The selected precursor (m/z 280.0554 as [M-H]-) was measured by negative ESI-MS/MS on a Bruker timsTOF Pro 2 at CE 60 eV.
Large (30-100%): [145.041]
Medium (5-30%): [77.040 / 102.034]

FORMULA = C15H11N3OS
SMILES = O=C(Nc1nc(-c2ccccc2)ns1)c1ccccc1
NAME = N-(3-phenyl-1,2,4-thiadiazol-5-yl)benzamide
